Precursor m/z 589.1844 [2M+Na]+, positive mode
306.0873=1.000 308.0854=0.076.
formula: C14H18ClNO3
instrument: Bruker timsTOF Pro 2
collision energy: 20 eV
ccs: 255.3
